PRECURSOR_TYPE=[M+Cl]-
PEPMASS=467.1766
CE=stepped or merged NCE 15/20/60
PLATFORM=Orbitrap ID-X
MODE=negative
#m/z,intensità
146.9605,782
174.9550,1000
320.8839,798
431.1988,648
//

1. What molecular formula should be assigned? C24H25FN6O
2. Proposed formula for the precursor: C24H25ClFN6O-
3. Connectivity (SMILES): CN(c1nccc(=O)[nH]1)C1CCN(c2nc3ccccc3n2Cc2ccc(F)cc2)CC1
4. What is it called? Mizolastine
